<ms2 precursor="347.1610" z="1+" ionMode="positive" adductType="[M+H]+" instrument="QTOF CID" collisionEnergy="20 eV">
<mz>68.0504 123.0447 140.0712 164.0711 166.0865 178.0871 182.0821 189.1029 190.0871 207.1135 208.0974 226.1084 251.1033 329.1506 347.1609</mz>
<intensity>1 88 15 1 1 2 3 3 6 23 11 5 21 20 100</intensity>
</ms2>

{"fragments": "329.1506 C18H21N2O4+; 251.1033 C12H15N2O4+; 207.1135 C11H15N2O2+; 140.0712 C7H10NO2+; 123.0447 C7H7O2+", "neutral_losses": "H2O (water) to 329.1506", "formula": "C18H22N2O5", "rdbe": "9", "groups": "amide; furan", "smiles": "Cc1cc(C)c(C(=O)NC2COCC2NC(=O)c2oc(C)cc2C)o1"}
